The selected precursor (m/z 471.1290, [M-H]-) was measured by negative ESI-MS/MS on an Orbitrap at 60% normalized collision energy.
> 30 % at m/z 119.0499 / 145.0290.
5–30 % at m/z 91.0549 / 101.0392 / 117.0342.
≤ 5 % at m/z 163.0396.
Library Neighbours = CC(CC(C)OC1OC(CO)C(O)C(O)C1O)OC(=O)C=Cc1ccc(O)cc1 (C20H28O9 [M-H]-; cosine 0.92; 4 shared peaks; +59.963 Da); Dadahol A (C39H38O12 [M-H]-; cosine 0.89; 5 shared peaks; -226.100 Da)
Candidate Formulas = C19H33ClO7S2 (+1.4 ppm), C24H24O10 (-1.4 ppm), C18H22F2N6O5S (+4.7 ppm); 193 CHNOPSFCl formulas within 5 ppm
Formula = C24H24O10
Precursor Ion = C24H23O10-
Diagnostic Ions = 163.0396 = coumarate
Class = Lipids and lipid-like molecules > Fatty Acyls > Fatty acyl glycosides
Smiles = O=C(C=Cc1ccc(O)cc1)OCC1OC(OC(=Cc2ccccc2)C(=O)O)C(O)C(O)C1O
